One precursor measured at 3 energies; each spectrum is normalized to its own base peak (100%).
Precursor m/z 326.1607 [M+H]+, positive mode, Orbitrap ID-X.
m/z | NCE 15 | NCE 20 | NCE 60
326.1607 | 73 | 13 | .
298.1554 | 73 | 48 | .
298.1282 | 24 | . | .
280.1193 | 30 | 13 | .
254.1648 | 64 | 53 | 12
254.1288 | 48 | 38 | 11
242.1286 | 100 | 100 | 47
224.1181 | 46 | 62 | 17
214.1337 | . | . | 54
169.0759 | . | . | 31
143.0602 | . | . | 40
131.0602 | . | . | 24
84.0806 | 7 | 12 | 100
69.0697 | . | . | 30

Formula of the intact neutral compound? C17H19N5O2. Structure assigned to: ethyl 5-piperidino[1,2,3]triazolo[1,5-a]quinazoline-3-carboxylate. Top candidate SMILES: CCOC(=O)c1nnn2c1nc(N1CCCCC1)c1ccccc12.
